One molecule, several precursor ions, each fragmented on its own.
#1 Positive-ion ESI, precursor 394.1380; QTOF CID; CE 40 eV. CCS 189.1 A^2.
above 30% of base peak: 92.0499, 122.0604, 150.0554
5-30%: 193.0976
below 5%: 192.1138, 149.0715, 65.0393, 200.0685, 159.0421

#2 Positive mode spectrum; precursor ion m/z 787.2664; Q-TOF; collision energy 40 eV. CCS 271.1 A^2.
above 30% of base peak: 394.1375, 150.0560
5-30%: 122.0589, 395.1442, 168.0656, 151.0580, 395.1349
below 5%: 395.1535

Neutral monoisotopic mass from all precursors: 393.1307 from 394.1380 as [M+H]+; 393.1296 from 787.2664 as [2M+H]+.
{"formula": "C19H18F3N3O3", "fragments": "from the [2M+H]+ precursor, 394.1375 C19H19F3N3O3+, 122.0589 C7H8NO+", "smiles": "n1cc(C)cc(OC)c1C(=O)N1CCNC(=O)C1c1ccc(C(F)(F)F)cc1", "name": "4-(3-methoxy-5-methylpyridine-2-carbonyl)-3-[4-(trifluoromethyl)phenyl]piperazin-2-one"}
